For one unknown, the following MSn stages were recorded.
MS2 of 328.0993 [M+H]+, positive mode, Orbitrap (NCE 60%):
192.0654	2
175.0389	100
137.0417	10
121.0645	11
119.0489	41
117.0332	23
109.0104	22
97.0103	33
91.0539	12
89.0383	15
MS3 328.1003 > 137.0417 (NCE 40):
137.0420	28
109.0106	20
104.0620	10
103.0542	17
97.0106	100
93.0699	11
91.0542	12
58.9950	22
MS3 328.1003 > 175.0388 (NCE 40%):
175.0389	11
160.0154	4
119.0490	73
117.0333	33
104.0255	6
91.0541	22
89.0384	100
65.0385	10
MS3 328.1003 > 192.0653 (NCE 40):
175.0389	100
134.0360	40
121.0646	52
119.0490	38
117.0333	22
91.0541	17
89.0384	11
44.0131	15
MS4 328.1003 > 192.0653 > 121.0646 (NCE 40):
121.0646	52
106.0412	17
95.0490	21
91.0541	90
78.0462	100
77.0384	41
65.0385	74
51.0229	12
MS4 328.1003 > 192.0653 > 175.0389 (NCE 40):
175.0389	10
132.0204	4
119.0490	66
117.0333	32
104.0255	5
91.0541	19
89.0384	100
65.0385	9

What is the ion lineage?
C18H18NO3S+ -(C10H9NO3)-> C8H9S+
C18H18NO3S+ -(C8H11NS)-> C10H7O3+
C18H18NO3S+ -(C8H8S)-> C10H10NO3+ -(C2HNO2)-> C8H9O+
C18H18NO3S+ -(C8H8S)-> C10H10NO3+ -(H3N)-> C10H7O3+
{"formula": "C18H17NO3S", "smiles": "s1ccc(C2(CNC(=O)c3cc4cccc(OC)c4o3)CC2)c1"}
